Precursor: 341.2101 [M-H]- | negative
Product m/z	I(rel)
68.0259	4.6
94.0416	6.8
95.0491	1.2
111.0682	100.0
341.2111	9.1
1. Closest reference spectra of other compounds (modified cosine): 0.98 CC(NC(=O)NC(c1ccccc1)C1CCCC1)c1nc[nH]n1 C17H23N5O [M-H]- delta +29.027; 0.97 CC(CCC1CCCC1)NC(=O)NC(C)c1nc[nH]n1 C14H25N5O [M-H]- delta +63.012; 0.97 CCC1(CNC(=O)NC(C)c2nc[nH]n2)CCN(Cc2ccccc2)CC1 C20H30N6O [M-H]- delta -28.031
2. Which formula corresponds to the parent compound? C18H26N6O
3. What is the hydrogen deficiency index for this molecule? 9
4. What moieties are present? tertiary amine; urea; benzene ring; piperidine
5. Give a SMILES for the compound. CC(NC(=O)NCC1CCN(Cc2ccccc2)CC1)c1nc[nH]n1
6. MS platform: Bruker timsTOF Pro 2
7. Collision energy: stepped 20/40/60 eV
8. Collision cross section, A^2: 190.3
